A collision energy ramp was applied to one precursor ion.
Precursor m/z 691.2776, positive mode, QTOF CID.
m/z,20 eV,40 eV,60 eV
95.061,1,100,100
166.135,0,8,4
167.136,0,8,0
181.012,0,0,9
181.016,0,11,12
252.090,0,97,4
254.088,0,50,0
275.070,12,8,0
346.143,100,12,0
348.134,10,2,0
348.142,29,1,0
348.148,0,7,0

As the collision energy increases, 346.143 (C17H21ClN5O+) gives way to 95.061 (C5H7N2+) as the dominant ion.
Which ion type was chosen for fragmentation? [2M+H]+
MolecularFormula: C17H20ClN5O
Name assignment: {[5-(2-chlorophenyl)-1,3,4-oxadiazol-2-yl]methyl}[(3-methyl-1H-pyrazol-4-yl)methyl]propylamine
Which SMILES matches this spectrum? CCCN(Cc1nnc(-c2ccccc2Cl)o1)Cc1c[nH]nc1C
